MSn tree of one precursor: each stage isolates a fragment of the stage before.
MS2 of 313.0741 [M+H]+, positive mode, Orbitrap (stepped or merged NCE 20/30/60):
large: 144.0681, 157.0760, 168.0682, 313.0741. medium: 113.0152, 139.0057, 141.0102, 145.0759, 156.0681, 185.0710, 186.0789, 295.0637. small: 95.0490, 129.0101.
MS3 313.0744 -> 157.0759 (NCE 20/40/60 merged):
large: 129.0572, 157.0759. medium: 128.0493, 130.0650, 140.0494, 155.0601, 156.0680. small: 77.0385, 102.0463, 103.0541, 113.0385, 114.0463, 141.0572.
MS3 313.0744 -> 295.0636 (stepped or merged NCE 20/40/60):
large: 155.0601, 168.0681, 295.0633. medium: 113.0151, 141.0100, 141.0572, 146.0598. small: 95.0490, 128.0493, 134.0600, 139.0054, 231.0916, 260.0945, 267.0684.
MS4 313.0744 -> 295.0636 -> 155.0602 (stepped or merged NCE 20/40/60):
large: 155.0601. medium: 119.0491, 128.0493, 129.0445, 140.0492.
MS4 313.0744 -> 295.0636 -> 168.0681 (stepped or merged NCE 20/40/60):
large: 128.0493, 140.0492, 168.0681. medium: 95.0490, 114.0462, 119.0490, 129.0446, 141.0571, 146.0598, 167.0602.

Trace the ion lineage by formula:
C17H14ClN2O2+ -(C7H5ClO2)-> C10H9N2+
C17H14ClN2O2+ -(H2O)-> C17H12ClN2O+ -(C7H5ClO)-> C10H7N2+
C17H14ClN2O2+ -(H2O)-> C17H12ClN2O+ -(C6H4ClO)-> C11H8N2+
1. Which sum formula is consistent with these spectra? C17H13ClN2O2
2. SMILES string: O=C(COc1ccc(Cl)cc1)Nc1cccc2cccnc12
3. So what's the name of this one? 2-(4-chlorophenoxy)-N-quinolin-8-ylacetamide
